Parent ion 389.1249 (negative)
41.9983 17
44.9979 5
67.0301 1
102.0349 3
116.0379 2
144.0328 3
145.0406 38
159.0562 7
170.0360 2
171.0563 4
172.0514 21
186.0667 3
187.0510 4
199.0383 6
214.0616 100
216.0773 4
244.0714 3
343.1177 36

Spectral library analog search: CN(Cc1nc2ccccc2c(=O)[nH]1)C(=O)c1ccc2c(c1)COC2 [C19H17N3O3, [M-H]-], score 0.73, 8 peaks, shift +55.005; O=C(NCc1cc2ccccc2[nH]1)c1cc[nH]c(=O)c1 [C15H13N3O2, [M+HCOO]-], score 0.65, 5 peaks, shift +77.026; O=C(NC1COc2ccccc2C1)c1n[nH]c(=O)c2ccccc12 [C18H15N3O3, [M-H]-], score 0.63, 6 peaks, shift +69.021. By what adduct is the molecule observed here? [M+HCOO]-. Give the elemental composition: C20H16N4O2. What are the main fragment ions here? 214.0616 C11H8N3O2-, 172.0514 C9H6N3O-, 159.0562 C9H7N2O-, 145.0406 C8H5N2O-, 41.9983 CNO-. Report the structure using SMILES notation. O=C1NCc2nc3ccccc3c(=O)n2C1Cc1c[nH]c2ccccc12. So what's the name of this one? Glyantrypine. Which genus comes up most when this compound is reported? Aspergillus. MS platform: Orbitrap ID-X, MSn scans merged into one pseudo-MS2. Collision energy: merged NCE 15/20/40/60.
